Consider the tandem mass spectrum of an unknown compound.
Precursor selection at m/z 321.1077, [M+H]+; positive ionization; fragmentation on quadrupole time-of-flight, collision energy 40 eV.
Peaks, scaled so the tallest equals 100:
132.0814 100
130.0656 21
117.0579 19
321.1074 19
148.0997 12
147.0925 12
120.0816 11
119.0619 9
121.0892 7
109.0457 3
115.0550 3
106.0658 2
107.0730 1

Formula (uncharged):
C16H17FN2O2S
Canonical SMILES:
Cc1cc(S(=O)(=O)NC2CCc3ncccc3C2)ccc1F
Which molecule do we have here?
4-fluoro-3-methyl-N-(5,6,7,8-tetrahydroquinolin-6-yl)benzene-1-sulfonamide
